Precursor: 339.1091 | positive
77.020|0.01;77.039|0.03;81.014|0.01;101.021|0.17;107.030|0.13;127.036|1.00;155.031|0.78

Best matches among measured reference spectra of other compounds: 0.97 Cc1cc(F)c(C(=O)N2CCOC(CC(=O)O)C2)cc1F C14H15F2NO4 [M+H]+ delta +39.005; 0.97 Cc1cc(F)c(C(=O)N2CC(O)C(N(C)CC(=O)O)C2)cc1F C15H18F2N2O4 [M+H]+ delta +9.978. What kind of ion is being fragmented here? [M+H]+. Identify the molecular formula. C15H16F2N4OS. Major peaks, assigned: 155.031 C8H5F2O+; 127.036 C7H5F2+. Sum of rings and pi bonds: 9. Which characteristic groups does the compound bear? amide; benzene ring; piperazine; aryl fluoride. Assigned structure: Cc1nsc(N2CCN(C(=O)c3cc(F)c(C)cc3F)CC2)n1. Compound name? 1-(2,5-difluoro-4-methylbenzoyl)-4-(3-methyl-1,2,4-thiadiazol-5-yl)piperazine. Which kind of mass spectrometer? Bruker timsTOF Pro 2. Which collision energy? 60 eV. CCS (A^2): 177.4.
